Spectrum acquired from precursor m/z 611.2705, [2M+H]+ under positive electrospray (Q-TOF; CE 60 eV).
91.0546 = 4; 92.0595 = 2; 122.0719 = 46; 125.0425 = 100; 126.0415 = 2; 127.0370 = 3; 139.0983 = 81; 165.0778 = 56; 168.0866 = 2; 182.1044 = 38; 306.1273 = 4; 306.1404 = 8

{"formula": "C14H19N5OS", "smiles": "CCc1ccc(CNC(=O)NCc2nnc3n2CCC3)s1"}
